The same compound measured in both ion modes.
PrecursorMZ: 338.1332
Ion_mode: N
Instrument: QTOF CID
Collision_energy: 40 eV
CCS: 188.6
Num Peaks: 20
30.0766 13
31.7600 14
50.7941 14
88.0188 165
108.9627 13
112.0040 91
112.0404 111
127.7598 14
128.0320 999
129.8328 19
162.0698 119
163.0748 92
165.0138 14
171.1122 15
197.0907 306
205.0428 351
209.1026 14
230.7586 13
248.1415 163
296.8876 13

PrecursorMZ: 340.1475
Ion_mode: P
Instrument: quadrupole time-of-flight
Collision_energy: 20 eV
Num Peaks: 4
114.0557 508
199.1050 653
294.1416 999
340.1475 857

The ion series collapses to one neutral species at 339.1405 from 338.1332 as [M-H]-; 339.1402 from 340.1475 as [M+H]+.
FORMULA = C16H19F2N3O3
FRAGMENTS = from the [M+H]+ precursor, 294.1416 C15H18F2N3O+; 199.1050 C10H13F2N2+; 114.0557 C5H8NO2+
SMILES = O=C(O)C1CCC(C(=O)N2CCN(c3cc(F)ccc3F)CC2)N1
